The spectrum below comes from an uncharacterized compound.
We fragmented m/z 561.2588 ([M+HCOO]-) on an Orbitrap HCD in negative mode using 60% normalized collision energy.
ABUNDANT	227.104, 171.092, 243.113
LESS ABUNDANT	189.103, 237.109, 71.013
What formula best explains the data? C29H35F3N2O3
SMILES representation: c1(CN2CC(C(=O)O)C2)ccc(C(C)=NOCc2ccc(C3CCCCC3)c(C(F)(F)F)c2)cc1CC
Chemical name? Siponimod
